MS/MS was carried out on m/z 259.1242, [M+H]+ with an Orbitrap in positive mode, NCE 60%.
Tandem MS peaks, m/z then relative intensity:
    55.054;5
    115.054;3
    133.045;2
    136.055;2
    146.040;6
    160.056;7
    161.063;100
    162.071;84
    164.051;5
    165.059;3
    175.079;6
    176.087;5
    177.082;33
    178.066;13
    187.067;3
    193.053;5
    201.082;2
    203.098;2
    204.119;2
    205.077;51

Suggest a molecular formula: C15H15FN2O. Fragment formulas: 205.077 C11H10FN2O+; 177.082 C10H10FN2+; 162.071 C10H9FN+; 161.063 C10H8FN+; 160.056 C10H7FN+. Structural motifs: amide, benzene ring, pyridine, aryl fluoride. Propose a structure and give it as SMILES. Cc1cc(C(=O)NCC2CC2)c2ccc(F)cc2n1.
